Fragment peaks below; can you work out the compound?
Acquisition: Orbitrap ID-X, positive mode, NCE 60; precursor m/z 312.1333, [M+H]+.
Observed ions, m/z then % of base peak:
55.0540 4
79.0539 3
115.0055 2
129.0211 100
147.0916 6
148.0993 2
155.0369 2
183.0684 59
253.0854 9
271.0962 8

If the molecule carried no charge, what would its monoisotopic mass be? 311.1261. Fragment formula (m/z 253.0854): C11H14ClN4O+. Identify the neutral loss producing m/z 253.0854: CH5N3. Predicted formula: C12H18ClN7O. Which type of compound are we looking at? Organoheterocyclic compounds > Diazines > Pyrazines. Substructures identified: guanidine; aryl chloride. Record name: n,n-hexamethyleneamiloride. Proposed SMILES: NC(N)=NC(=O)c1nc(Cl)c(N2CCCCCC2)nc1N.
